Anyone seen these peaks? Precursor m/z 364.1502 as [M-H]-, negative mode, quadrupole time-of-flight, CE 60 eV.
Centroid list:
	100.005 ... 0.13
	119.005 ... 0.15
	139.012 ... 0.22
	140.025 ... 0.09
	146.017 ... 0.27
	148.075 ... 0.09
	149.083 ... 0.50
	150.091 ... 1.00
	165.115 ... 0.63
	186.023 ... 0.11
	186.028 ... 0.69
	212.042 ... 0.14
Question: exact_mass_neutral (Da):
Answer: 365.1576
Question: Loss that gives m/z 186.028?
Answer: C9H14N4
Question: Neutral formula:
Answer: C16H18F3N7
Question: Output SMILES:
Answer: CN(C)c1n[nH]c(C2CCN(c3ccc(C(F)(F)F)c(C#N)n3)CC2)n1
Question: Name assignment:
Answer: 6-{4-[3-(dimethylamino)-1H-1,2,4-triazol-5-yl]piperidin-1-yl}-3-(trifluoromethyl)pyridine-2-carbonitrile
